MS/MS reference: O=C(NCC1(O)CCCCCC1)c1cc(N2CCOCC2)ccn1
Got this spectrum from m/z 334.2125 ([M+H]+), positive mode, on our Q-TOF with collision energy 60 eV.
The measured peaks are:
163.0870:100[C9H11N2O+] 92.0501:16[C6H6N+] 119.0605:12[C7H7N2+] 135.0926:11[C8H11N2+] 67.0546:11[C5H7+] 80.0497:9[C5H6N+] 79.0542:8[C6H7+] 133.0768:8[C8H9N2+] 137.0718:8[C7H9N2O+] 81.0699:7[C6H9+] 91.0294:6[C5H3N2+] 93.0451:6[C5H5N2+] 106.0655:6[C7H8N+] 78.0343:6[C5H4N+] 107.0608:5[C6H7N2+] 94.0654:5[C6H8N+] 135.0561:4[C7H7N2O+] 136.0759:4[C8H10NO+] 65.0386:3[C5H5+] 77.0386:3
